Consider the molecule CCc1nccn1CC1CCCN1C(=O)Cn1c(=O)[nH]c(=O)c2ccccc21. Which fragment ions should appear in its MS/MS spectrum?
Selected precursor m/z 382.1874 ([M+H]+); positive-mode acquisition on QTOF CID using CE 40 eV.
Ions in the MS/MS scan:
84.081; 16% [C5H10N+]
125.084; 3%
132.045; 26%
175.051; 17% [C9H7N2O2+]
225.103; 3%
243.113; 2%
286.119; 100% [C15H16N3O3+]
